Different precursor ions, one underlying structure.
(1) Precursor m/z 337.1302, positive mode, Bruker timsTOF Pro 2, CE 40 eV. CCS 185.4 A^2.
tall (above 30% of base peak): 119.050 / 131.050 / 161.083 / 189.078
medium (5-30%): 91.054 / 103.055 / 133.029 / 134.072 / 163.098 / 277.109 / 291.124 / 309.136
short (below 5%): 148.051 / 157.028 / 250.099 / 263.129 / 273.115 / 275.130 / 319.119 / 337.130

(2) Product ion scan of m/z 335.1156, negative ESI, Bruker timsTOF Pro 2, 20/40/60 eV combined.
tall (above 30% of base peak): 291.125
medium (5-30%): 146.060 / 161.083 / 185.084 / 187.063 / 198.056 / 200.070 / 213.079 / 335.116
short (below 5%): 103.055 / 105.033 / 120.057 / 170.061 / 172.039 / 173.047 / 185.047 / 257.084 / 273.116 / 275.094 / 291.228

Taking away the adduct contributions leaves 336.1229 from 337.1302 as [M+H]+; 336.1229 from 335.1156 as [M-H]-.
Candidate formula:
C18H16N4O3
Write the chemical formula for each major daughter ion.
from the [M+H]+ precursor, 291.124 C17H15N4O+, 189.078 C9H9N4O+, 161.083 C8H9N4+, 131.050 C9H7O+, 119.050 C8H7O+
Suggested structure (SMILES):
C1(=O)OC(C(=O)Nc2cnc3c(c2)c(C)nn3C)Cc2ccccc21
